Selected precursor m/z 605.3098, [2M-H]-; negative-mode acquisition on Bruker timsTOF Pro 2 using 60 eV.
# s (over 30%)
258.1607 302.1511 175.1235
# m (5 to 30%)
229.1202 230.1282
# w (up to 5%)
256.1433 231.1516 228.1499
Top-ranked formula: C16H21N3O3
Assigned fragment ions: 302.1511 C16H20N3O3-, 258.1607 C15H20N3O-, 175.1235 C11H15N2-
Proposed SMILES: O=C(NC1(C(=O)O)CC1)c1ccc(N2CCCCCC2)nc1
